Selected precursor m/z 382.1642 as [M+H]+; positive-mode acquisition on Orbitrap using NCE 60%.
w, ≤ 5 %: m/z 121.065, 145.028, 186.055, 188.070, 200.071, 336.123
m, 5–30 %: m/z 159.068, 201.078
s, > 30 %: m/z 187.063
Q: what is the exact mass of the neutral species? 381.1576
Chemical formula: C22H23NO5
Can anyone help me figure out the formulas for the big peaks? 201.078 C12H11NO2+; 187.063 C11H9NO2+; 159.068 C10H9NO+
Substructure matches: ketone; methoxy; benzene ring; pyridine
Translate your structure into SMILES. CCOCCn1ccc2c(OCC(=O)c3ccc(OC)cc3)cccc2c1=O
